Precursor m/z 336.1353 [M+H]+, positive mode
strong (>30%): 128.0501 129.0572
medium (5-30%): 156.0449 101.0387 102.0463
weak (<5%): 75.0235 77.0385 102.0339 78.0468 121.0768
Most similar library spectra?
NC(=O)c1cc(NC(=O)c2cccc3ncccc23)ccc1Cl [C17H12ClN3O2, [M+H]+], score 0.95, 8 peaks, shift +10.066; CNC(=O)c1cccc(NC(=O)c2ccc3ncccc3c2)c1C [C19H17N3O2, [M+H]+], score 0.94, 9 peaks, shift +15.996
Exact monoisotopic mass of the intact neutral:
335.1270
State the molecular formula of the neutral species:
C19H17N3O3
What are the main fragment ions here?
156.0449 C10H6NO+; 129.0572 C9H7N+; 128.0501 C9H6N+; 75.0235 C6H3+
Can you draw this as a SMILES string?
COC(=O)N(C)c1ccc(NC(=O)c2cccc3ncccc23)cc1
Instrument:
Bruker timsTOF Pro 2
Which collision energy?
60 eV
CCS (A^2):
186.1
